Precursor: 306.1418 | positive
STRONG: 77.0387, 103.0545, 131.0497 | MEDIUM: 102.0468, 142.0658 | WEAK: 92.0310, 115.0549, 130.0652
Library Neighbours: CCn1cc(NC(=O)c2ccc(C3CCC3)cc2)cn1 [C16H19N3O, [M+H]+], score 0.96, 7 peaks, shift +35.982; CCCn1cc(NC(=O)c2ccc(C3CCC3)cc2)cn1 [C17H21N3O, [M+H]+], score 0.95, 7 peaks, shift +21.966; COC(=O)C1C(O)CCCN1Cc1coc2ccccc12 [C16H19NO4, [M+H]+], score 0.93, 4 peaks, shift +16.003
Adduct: [M+H]+
Candidate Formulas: C16H17F2N3O (+1.8 ppm), C13H21F2N3OS (-9.2 ppm), C9H22F2N3O4P (+9.6 ppm); 26 CHNOPSFCl formulas within 10 ppm
Formula: C16H17F2N3O
Precursor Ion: C16H18F2N3O+
Diagnostic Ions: 77.0387 = phenyl
Smiles: O=C(Nc1cnn(CC(F)F)c1)c1ccc(C2CCC2)cc1
Instrument: Bruker timsTOF Pro 2
Collision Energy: 60 eV
Ccs: 180.8
